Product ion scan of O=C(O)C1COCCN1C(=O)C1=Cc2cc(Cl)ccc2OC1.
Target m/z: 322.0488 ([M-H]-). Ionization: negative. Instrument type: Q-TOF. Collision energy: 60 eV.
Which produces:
peak 218.0397 5 "C12H9ClNO-"
peak 218.0026 9 "C11H5ClNO2-"
peak 165.0110 32 "C9H6ClO-"
peak 163.0020 6
peak 162.9965 35 "C9H4ClO-"
peak 135.0012 15 "C8H4Cl-"
peak 126.9958 77 "C6H4ClO-"
peak 108.0462 100 "C6H6NO-"
peak 107.0389 6 "C6H5NO-"
peak 94.0301 55 "C5H4NO-"
peak 81.0346 15 "C5H5O-"
peak 80.0506 27 "C5H6N-"
Ion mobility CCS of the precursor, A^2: 175.5
